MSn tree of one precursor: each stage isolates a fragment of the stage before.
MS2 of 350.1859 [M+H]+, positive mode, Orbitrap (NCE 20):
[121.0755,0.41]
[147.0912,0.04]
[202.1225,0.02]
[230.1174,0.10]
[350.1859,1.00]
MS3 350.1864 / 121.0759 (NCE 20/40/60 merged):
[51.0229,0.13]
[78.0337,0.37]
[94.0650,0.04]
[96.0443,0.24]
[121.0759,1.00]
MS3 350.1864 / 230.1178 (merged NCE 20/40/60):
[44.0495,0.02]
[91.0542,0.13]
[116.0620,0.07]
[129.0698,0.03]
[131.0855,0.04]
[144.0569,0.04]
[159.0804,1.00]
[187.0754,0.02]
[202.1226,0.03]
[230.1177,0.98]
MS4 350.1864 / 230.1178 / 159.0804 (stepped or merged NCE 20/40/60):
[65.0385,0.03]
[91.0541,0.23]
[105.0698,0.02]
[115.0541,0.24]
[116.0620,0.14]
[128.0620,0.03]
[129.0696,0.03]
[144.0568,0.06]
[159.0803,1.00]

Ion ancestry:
C21H24N3O2+, minus C14H15NO2 gives C7H9N2+
C21H24N3O2+, minus C7H8N2 gives C14H16NO2+, minus C3H5NO gives C11H11O+
{"formula": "C21H23N3O2", "smiles": "Cc1cc(C)c2c(CN3CCN(c4ccccn4)CC3)cc(=O)oc2c1", "name": "5,7-dimethyl-4-{[4-(pyridin-2-yl)piperazin-1-yl]methyl}-2H-chromen-2-one"}
